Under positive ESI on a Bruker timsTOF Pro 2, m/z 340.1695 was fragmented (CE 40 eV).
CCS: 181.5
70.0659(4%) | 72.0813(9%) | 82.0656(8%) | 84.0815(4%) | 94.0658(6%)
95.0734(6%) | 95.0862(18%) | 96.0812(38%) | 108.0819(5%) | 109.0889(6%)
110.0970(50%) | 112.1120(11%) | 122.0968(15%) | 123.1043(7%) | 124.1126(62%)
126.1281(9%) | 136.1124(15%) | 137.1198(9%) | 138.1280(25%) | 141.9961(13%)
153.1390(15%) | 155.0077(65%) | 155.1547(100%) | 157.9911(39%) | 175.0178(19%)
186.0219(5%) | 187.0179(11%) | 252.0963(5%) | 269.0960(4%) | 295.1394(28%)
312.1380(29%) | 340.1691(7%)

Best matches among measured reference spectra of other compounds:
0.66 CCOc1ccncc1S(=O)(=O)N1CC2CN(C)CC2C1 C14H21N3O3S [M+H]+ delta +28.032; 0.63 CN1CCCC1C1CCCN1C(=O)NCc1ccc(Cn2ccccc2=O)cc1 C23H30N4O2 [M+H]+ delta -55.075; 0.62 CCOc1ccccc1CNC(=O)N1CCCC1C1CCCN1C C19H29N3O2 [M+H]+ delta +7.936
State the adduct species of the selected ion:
[M+H]+
Identify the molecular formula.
C16H25N3O3S
What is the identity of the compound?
1-[(4-ethoxypyridin-3-yl)sulfonyl]-6-methyl-decahydro-1,6-naphthyridine
Give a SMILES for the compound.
N1(C)CCC2C(CCCN2S(=O)(=O)c2cnccc2OCC)C1
